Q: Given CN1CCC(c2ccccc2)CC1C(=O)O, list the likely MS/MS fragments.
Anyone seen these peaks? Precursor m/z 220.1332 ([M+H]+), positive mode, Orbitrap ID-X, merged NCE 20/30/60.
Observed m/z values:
large [> 30 %]: m/z 174.1276 [C12H16N+] 220.1330 [C13H18NO2+] 70.0648 [C4H8N+]
medium [5–30 %]: m/z 42.0337 [C2H4N+]
